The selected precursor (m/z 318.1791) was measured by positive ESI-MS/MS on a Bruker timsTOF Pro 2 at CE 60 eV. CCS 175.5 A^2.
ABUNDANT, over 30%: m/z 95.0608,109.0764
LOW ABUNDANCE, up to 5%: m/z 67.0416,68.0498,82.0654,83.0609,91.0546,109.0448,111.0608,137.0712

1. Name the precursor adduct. [M+H]+
2. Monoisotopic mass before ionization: 317.1715
3. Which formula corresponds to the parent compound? C15H22F3N3O
4. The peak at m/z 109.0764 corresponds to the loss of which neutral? C9H14F3NO
5. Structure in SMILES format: CN(C(=O)CCc1ccn(C)n1)C1CCC(C(F)(F)F)CC1
